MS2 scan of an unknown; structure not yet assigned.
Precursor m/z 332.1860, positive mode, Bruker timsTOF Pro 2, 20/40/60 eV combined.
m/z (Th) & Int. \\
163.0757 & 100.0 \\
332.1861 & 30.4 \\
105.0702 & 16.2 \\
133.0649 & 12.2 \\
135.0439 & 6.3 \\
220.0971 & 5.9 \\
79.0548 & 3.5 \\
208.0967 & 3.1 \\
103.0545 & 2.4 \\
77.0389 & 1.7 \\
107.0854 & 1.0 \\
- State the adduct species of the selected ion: [M+H]+
- State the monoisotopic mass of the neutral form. 331.1784
- The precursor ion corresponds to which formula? C19H26NO4+
- Which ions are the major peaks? 163.0757 C10H11O2+, 133.0649 C9H9O+, 105.0702 C8H9+
- Propose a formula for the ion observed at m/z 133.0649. C9H9O+
- Identify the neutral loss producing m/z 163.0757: C9H15NO2
- Identify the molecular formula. C19H25NO4
- What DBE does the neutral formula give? 8
- What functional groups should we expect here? amide, benzene ring
- Structure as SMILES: CC(C)(C(=O)NCC12CCCC1OCC2)c1ccc2c(c1)OCO2
